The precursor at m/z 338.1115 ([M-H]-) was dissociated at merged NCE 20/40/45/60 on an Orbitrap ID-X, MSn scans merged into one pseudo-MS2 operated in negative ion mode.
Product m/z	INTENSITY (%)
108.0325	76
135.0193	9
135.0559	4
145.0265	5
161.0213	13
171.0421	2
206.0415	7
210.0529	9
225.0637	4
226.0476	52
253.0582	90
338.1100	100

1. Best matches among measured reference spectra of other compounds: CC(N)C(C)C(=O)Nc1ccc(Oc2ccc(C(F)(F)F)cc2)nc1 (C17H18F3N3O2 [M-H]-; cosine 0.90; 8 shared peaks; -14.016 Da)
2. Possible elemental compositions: C11H17ClF3N7 (+0.5 ppm), C16H16F3N3O2 (-2.0 ppm), C9H13F4N9O (+2.5 ppm); 34 CHNOPSFCl formulas within 5 ppm
3. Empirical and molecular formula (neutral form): C16H16F3N3O2
4. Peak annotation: 225.0637 C11H8F3N2-; 210.0529 C11H7F3N-; 145.0265 C7H4F3-; 135.0559 C7H7N2O-; 135.0193 C6H3N2O2-; 108.0325 C5H4N2O-
5. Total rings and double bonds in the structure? 9
6. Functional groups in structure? amide; primary amine; benzene ring; pyridine; trifluoromethyl
7. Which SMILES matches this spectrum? CC(N)CC(=O)Nc1ccc(Oc2ccc(C(F)(F)F)cc2)nc1
